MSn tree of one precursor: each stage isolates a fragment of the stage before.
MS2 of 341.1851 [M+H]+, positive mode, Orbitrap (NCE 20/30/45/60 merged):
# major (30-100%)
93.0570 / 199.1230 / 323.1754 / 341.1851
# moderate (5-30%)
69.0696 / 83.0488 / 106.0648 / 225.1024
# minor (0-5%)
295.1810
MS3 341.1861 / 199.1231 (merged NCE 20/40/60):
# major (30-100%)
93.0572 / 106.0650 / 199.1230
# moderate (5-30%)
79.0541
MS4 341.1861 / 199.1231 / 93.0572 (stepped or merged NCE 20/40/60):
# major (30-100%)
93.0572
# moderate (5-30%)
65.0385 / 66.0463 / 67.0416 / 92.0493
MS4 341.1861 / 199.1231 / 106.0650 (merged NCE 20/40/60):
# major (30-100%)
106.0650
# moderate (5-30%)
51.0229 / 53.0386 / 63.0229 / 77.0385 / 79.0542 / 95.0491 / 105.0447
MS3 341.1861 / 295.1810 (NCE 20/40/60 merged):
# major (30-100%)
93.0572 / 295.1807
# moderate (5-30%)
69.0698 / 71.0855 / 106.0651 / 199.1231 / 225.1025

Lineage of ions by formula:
C20H25N2O3+, minus C7H10O3 gives C13H15N2+, minus C7H8N gives C6H7N+
C20H25N2O3+, minus C7H10O3 gives C13H15N2+, minus C6H7N gives C7H8N+
C20H25N2O3+, minus CH2O2 gives C19H23N2O+
Question: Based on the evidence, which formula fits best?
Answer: C20H24N2O3
Question: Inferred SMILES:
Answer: CC(C)(CC(=O)O)CC(=O)Nc1cccc(CCc2ccncc2)c1
